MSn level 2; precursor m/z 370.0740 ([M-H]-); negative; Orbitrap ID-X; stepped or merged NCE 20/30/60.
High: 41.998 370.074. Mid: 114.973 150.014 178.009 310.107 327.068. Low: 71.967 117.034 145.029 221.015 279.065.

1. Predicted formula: C19H17NO5S
2. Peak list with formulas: 327.068 C18H15O4S-; 310.107 C18H16NO4-; 221.015 C10H7NO3S-; 178.009 C9H6O2S-; 150.014 C8H6OS-; 145.029 C9H5O2-; 114.973 C3HNO2S-; 41.998 CNO-
3. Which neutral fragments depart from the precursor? CHNO (isocyanic acid) to 327.068
4. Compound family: Organooxygen compounds / Carbonyl compounds
5. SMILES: COc1cccc(C(=O)COc2ccc(CC3SC(=O)NC3=O)cc2)c1
